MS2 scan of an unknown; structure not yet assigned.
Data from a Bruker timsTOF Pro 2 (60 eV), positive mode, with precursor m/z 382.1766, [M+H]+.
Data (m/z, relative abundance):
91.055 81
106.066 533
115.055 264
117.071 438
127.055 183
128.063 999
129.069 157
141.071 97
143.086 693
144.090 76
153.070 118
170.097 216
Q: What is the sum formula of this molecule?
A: C21H23N3O4
Q: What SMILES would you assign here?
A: C1CC(c2ccccc2C(=O)O)CCN1C(=O)NCc1ccc(C(N)=O)cc1
Q: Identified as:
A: 2-(1-{[(4-carbamoylphenyl)methyl]carbamoyl}piperidin-4-yl)benzoic acid
